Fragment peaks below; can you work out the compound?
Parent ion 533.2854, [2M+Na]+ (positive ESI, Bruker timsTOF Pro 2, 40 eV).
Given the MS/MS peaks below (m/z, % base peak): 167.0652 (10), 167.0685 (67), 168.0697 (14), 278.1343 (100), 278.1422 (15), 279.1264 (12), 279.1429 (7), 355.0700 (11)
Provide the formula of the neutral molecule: C13H21NO4. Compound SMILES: COC1(CC(=O)N2CCCCC2C(=O)O)CCC1.
